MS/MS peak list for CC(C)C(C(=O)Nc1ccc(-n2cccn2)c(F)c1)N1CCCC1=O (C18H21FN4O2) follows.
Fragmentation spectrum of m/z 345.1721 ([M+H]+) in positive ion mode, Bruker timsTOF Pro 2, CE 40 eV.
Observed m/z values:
peak_mz & Intensity \\
72.081 & 3 \\
86.060 & 13 \\
98.060 & 8 \\
140.107 & 100 \\
